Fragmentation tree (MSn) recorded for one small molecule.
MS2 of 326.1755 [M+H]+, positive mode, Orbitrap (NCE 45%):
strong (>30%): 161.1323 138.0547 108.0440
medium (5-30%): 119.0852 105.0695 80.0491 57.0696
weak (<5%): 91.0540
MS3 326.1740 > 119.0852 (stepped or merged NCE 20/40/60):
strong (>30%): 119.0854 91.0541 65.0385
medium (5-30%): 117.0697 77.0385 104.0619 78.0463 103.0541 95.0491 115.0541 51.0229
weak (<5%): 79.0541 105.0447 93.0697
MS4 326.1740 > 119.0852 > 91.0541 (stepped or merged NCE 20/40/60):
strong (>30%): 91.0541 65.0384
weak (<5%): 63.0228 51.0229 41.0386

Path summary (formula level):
C20H24NO3+ -(C11H13NO3)-> C9H11+ -(C2H4)-> C7H7+
Question: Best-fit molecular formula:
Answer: C20H23NO3
Question: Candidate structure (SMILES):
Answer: N(C(=O)C(C)c1ccc(CC(C)C)cc1)c1ccc2c(c1)OCO2
